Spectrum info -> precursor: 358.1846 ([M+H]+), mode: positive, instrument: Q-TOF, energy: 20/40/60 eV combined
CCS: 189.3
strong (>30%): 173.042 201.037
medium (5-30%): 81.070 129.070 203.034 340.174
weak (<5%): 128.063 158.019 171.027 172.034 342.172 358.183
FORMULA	C21H27NO2S
SMILES	C(CCC1CCCCC1O)NC(=O)c1sccc1-c1ccc(C)cc1
